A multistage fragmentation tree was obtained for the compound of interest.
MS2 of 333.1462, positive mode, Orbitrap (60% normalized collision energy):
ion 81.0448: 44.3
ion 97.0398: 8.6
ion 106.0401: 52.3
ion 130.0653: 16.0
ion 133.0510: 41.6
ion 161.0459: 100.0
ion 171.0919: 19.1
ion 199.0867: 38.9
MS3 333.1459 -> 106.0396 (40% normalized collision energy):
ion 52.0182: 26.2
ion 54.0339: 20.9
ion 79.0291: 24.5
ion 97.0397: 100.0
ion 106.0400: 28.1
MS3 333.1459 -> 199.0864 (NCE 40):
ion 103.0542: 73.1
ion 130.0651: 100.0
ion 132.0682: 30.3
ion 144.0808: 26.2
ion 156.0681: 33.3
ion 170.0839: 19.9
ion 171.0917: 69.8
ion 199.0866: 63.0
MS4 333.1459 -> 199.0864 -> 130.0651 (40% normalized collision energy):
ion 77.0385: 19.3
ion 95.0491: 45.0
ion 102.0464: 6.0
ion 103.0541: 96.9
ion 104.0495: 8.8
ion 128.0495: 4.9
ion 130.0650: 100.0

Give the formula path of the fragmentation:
C18H17N6O+ -(C6H6N4)-> C12H11N2O+
- Precursor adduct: [M+H]+
- What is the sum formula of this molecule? C18H16N6O
- SMILES: c1cc(C(=O)Nc2cn3cccnc3n2)ccc1-n1nc(C)cc1C
